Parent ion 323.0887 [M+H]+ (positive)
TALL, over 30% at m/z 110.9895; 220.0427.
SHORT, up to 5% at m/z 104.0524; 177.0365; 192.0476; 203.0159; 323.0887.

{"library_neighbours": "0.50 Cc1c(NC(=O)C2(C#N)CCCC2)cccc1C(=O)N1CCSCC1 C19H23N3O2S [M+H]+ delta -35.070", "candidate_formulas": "C15H15F5S (-0.1 ppm), C7H11F5N6O3 (+0.4 ppm), C15H18N2O2S2 (+1.4 ppm), C20H15FOS (-4.2 ppm), C12H16F2N2O4S (+4.8 ppm); 43 CHNOPSFCl formulas within 5 ppm", "formula": "C15H18N2O2S2", "groups": "amide; tertiary amine; thioether; furan; thiophene", "smiles": "O=C(NCC(c1ccoc1)N1CCSCC1)c1ccsc1", "instrument": "Orbitrap ID-X", "collision_energy": "30% (normalized)"}
